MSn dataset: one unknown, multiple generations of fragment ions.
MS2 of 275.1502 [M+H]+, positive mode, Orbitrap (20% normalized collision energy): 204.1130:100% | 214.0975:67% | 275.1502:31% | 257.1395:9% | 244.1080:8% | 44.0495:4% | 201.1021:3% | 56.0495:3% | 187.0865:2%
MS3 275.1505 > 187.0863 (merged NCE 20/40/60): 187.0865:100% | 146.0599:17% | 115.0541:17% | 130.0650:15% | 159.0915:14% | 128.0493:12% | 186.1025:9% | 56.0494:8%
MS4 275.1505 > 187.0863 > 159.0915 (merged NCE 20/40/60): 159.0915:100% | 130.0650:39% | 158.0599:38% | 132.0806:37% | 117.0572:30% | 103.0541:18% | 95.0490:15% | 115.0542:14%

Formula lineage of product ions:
C14H19N4O2+ -(C3H8N2O)-> C11H11N2O+ -(CO)-> C10H11N2+
Formula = C14H18N4O2
Smiles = c1(NC(=O)CNC)c(C)n(C)n(-c2ccccc2)c1=O
